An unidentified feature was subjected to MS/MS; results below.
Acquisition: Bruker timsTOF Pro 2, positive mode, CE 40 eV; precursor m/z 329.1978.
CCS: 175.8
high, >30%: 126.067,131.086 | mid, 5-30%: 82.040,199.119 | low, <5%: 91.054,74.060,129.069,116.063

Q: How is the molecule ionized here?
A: [M+H]+
Q: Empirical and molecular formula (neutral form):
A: C18H24N4O2
Q: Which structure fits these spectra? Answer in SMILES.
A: c1cccc2c1CCCC2N(CCO)Cc1nnc2n1CCOC2
